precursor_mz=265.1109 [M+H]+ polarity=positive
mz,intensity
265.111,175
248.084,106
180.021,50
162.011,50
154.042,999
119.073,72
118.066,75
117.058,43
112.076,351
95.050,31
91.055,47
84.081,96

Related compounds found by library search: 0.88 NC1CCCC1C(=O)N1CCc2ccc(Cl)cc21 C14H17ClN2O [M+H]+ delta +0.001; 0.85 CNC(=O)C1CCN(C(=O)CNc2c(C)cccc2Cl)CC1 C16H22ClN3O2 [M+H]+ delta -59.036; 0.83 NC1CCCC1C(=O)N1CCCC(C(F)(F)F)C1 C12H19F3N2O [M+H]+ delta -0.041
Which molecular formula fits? C14H17ClN2O
Fragment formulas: 248.084 C14H15ClNO+; 154.042 C8H9ClN+; 112.076 C6H10NO+
Which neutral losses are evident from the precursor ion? H3N (ammonia) to 248.084
Which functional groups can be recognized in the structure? amide, primary amine, benzene ring, aryl chloride
Structure, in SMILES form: NC1CCCC1C(=O)N1CCc2c(Cl)cccc21
Library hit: 2-(4-chloro-2,3-dihydro-1H-indole-1-carbonyl)cyclopentan-1-amine
Instrument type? Bruker timsTOF Pro 2
Which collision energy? stepped 20/40/60 eV
Collision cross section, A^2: 162.2
